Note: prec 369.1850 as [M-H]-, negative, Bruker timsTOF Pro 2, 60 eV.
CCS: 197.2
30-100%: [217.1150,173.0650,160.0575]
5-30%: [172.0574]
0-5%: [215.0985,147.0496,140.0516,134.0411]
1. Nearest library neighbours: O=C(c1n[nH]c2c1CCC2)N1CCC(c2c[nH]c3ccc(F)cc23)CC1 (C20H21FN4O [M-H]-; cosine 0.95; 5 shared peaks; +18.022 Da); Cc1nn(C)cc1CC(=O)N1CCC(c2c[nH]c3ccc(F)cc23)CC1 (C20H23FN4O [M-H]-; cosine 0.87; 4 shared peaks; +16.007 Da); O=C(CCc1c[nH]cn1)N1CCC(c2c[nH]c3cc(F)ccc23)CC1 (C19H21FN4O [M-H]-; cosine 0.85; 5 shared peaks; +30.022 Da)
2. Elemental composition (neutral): C19H23FN6O
3. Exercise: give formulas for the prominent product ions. 217.1150 C13H14FN2-; 173.0650 C11H8FN-; 172.0574 C11H7FN-; 160.0575 C10H7FN-; 147.0496 C9H6FN-; 134.0411 C8H5FN-
4. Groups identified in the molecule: urea, benzene ring, indole, piperidine, aryl fluoride
5. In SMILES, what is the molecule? CCn1ncnc1CNC(=O)N1CCC(c2c[nH]c3ccc(F)cc23)CC1
6. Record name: N-[(1-ethyl-1H-1,2,4-triazol-5-yl)methyl]-4-(5-fluoro-1H-indol-3-yl)piperidine-1-carboxamide
